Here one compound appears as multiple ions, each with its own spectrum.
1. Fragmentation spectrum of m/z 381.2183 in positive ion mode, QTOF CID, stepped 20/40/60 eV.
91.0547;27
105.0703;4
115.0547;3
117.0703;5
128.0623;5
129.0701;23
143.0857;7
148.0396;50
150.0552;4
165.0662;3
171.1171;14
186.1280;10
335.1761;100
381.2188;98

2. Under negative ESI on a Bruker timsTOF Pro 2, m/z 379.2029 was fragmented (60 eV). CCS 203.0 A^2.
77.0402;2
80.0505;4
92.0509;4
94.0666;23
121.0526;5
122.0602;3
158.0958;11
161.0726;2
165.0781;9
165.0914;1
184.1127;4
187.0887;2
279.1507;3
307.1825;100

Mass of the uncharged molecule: 380.2110 from 381.2183 as [M+H]+; 380.2102 from 379.2029 as [M-H]-.
FORMULA	C23H28N2O3
FRAGMENTS	from the [M+H]+ precursor, 335.1761 C21H23N2O2+; 171.1171 C13H15+; 148.0396 C8H6NO2+; 129.0701 C10H9+; 91.0547 C7H7+
SMILES	CCOC(=O)c1[nH]c(C)c(C(=O)N2C3CCC2CC(c2ccccc2)C3)c1C
